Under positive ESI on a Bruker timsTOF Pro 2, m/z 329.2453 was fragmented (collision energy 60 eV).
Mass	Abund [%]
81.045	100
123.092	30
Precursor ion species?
[M+H]+
Neutral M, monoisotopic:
328.2375
Candidate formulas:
C20H31F3 (+0.7 ppm), C18H28N6 (+1.5 ppm), C15H29FN6O (-2.0 ppm), C17H32N2O4 (+5.5 ppm), C18H33FN2S (+9.7 ppm); 10 CHNOPSFCl formulas within 10 ppm
Molecular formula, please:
C18H28N6
Major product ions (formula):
123.092 C7H11N2+, 81.045 C4H5N2+
2D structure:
C1CN(Cc2cnn(CCC)c2)CCN(c2nc(C)cnc2C)C1
